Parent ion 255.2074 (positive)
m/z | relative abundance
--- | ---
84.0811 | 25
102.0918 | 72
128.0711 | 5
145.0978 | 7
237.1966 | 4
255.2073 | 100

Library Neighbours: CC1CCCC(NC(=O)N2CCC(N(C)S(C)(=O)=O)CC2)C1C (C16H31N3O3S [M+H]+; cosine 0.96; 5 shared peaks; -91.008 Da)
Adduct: [M+H]+
Formula: C14H26N2O2
Fragments: 237.1966 C14H25N2O+; 145.0978 C6H13N2O2+; 128.0711 C6H10NO2+; 102.0918 C5H12NO+; 84.0811 C5H10N+
Diagnostic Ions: 84.0811 = tetrahydropyridinium (piperidine type)
Name: 3-hydroxy-N-(4-methylcycloheptyl)piperidine-1-carboxamide
Smiles: CC1CCCC(NC(=O)N2CCCC(O)C2)CC1
Instrument: Bruker timsTOF Pro 2
Collision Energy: 20 eV
Ccs: 164.0
